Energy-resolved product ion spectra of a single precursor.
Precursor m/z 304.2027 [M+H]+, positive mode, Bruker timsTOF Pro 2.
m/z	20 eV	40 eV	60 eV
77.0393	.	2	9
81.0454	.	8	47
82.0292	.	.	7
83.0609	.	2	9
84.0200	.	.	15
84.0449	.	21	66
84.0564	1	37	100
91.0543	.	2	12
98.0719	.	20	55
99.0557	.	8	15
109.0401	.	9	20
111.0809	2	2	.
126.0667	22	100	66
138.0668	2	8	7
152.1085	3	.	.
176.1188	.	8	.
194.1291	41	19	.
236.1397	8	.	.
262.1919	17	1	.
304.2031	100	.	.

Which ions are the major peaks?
262.1919 C15H24N3O+, 194.1291 C10H16N3O+, 126.0667 C5H8N3O+, 109.0401 C5H5N2O+, 99.0557 C4H7N2O+, 91.0543 C7H7+, 84.0449 C4H6NO+, 81.0454 C4H5N2+
Provide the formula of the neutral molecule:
C17H25N3O2
Which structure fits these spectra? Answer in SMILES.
C1(CCc2nc(C3CC(=O)N(CC4CCC4)C3)no2)CCC1
